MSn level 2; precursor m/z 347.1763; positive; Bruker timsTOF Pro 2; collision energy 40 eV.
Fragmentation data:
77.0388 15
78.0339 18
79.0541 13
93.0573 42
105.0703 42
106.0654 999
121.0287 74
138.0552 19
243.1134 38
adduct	[M+H]+
formula	C22H22N2O2
smiles	CC(Oc1ccc(C(=O)NCCc2cccnc2)cc1)c1ccccc1
